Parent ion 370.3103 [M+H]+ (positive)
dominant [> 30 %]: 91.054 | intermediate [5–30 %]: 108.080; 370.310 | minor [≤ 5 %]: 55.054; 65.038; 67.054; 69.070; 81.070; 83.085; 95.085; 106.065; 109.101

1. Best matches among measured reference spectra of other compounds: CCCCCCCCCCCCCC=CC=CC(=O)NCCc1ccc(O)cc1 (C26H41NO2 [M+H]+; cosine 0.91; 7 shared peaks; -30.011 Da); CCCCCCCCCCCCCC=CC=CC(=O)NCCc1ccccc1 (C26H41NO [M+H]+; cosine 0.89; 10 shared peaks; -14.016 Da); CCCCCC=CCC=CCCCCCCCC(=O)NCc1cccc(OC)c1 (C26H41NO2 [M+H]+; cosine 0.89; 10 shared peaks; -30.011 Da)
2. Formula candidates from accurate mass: C25H39NO (-0.4 ppm), C15H37F2N7O (+0.7 ppm), C20H39F4N (+3.1 ppm), C18H36FN7 (+3.8 ppm); 5 CHNOPSFCl formulas within 5 ppm
3. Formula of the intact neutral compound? C25H39NO
4. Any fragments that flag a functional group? 91.054 = benzyl/tropylium
5. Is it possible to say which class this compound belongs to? Lipids and lipid-like molecules > Fatty Acyls
6. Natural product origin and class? Fatty acids > Fatty amides
7. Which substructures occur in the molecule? amide, benzene ring, long alkyl chain
8. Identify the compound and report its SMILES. CCCCCC=CCC=CCCCCCCCC(=O)NCc1ccccc1
9. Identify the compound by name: N-Benzyl Linoleamide
10. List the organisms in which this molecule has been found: Lepidium meyenii, Heliopsis helianthoides
11. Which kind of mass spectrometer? Orbitrap ID-X
12. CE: stepped or merged NCE 20/30/60
